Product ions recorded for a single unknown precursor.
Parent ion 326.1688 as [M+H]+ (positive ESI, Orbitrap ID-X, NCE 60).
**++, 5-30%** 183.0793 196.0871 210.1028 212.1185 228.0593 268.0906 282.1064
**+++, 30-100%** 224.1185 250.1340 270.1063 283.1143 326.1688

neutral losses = C4H8 (butene) to 270.1063
formula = C19H23N3S
smiles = CCCCc1ccc(-c2c(C#N)c(N)nc3c2CCCCC3)s1
